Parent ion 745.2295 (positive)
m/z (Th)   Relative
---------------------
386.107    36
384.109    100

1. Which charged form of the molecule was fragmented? [2M+Na]+
2. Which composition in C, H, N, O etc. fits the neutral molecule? C18H20ClN3O3
3. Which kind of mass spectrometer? Bruker timsTOF Pro 2
4. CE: stepped 20/40/60 eV
5. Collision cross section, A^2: 273.4
